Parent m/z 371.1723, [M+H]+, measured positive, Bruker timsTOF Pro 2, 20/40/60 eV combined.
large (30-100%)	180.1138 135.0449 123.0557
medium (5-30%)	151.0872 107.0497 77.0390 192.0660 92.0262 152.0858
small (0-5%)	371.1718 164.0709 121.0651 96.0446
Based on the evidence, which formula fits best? C19H22N4O4. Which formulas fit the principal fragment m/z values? 192.0660 C10H10NO3+, 180.1138 C9H14N3O+, 164.0709 C9H10NO2+, 151.0872 C8H11N2O+, 135.0449 C8H7O2+, 123.0557 C6H7N2O+, 107.0497 C7H7O+, 77.0390 C6H5+. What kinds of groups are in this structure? amide; methoxy; benzene ring; pyrimidine. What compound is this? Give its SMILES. c1nc2c(c(OCC)n1)CN(C(=O)CNC(=O)c1cccc(OC)c1)CC2.
